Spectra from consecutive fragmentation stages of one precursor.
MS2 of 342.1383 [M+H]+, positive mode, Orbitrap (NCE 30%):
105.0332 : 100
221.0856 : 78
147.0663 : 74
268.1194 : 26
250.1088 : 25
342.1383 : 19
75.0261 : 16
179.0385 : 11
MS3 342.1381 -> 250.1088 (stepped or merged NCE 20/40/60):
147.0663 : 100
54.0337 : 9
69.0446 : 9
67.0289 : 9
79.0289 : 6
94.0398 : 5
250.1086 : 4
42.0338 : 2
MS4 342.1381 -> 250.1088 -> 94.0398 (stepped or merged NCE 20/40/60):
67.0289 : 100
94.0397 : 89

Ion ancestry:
C17H20N5OS+ -(C3H8OS)-> C14H12N5+
Identify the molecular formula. C17H19N5OS. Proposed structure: CC(C)Sc1ccc2nnc(CCNC(=O)c3ccccc3)n2n1.
